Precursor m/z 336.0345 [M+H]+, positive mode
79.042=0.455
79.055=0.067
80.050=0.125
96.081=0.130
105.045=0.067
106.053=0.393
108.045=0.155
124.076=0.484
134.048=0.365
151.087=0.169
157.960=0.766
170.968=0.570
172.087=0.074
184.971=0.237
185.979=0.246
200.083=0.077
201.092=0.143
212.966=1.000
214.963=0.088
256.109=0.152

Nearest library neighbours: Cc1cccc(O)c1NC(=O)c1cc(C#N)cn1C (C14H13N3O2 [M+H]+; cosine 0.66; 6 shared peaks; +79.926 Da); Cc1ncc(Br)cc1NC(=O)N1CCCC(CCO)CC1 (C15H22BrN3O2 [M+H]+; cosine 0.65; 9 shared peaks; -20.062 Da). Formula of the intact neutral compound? C14H14BrN3O2. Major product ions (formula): 212.966 C7H6BrN2O+; 170.968 C6H6BrN+; 157.960 C5H5BrN+; 124.076 C7H10NO+; 79.042 C5H5N+. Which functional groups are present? amide; pyridine; aryl bromide. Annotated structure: O=C(NCc1ccncc1Br)c1noc2c1CCCC2. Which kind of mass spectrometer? Bruker timsTOF Pro 2. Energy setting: 40 eV. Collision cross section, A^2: 176.0.
